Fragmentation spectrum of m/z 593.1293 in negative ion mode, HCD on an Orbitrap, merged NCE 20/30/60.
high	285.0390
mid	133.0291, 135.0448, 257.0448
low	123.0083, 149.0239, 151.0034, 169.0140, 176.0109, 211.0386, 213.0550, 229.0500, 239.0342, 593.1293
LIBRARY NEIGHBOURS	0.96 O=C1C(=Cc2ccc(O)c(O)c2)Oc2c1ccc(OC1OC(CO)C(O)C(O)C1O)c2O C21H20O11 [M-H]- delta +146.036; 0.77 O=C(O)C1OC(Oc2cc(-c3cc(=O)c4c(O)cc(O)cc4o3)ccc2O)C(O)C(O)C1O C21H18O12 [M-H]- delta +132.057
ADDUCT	[M-H]-
CANDIDATE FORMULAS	C30H26O13 (-1.3 ppm), C23H31F5O8S2 (-2.5 ppm), C17H31Cl2F2N10O3PS (-3.1 ppm), C23H23F5N4O9 (-3.3 ppm); 474 CHNOPSFCl formulas within 5 ppm
FORMULA	C30H26O13
FRAGMENTS	285.0390 C15H9O6-, 257.0448 C14H9O5-, 149.0239 C8H5O3-, 135.0448 C8H7O2-, 133.0291 C8H5O2-
CLASS	Flavonoids / Flavonoid glycosides
SMILES	O=C(C=Cc1ccc(O)cc1)OCC1OC(Oc2ccc3c(=O)cc(-c4ccc(O)c(O)c4)oc3c2O)C(O)C(O)C1O
